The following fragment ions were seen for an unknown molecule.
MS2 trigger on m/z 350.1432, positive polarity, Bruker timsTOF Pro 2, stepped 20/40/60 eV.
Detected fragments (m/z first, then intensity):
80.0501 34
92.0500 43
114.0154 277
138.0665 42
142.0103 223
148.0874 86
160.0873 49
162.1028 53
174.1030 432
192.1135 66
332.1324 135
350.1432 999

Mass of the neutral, [M+H]+ basis: 350.1432 - 1.0073 = 349.1359 Da
Formula: C16H17F2N5O2, +2.6 ppm, RDBE 10 (one of 62 candidates at 10 ppm).
Which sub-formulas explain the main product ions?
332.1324 C16H16F2N5O+, loss of water (H2O)
192.1135 C10H14N3O+, loss of C6H4F2N2O
174.1030 C10H12N3+, loss of C6H6F2N2O2
162.1028 C9H12N3+, loss of C7H6F2N2O2
160.0873 C9H10N3+, loss of C7H8F2N2O2
148.0874 C8H10N3+, loss of C8H8F2N2O2
142.0103 C6H2F2NO+, loss of C10H16N4O
114.0154 C5H2F2N+, loss of C11H16N4O2
92.0500 C6H6N+, loss of C10H12F2N4O2
Product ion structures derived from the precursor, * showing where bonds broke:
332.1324 *C(CCC(*)c1nc(C2CC2)n[nH]1)CNC(=O)c1ncc(F)cc1F
192.1135 *CC1CCC(c2nc(C3CC3)n[nH]2)O1
148.0874 *CCC(*)c1nc(C2CC2)n[nH]1
142.0103 *C(=O)c1ncc(F)cc1F
Identity: N-{[(2R,5S)-5-(3-cyclopropyl-1H-1,2,4-triazol-5-yl)oxolan-2-yl]methyl}-3,5-difluoropyridine-2-carboxamide, C16H17F2N5O2, structure O=C(NCC1CCC(c2nc(C3CC3)n[nH]2)O1)c1ncc(F)cc1F.
